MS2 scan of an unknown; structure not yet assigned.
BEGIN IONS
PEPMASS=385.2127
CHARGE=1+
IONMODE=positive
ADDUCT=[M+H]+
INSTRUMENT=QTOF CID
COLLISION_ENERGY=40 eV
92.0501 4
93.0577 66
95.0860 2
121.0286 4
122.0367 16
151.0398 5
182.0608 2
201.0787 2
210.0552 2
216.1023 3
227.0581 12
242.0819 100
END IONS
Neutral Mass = 384.2049
Precursor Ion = C22H29N2O4+
Fragments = 242.0819 C14H12NO3+, 151.0398 C8H7O3+, 122.0367 C7H6O2+, 121.0286 C7H5O2+, 93.0577 C6H7N+
Formula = C22H28N2O4
Rdbe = 10
Groups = amide; methoxy; benzene ring; pyridine
Smiles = C(Oc1cc(C(=O)NCC2(OC)CCCCC2)ccc1OC)c1ccncc1
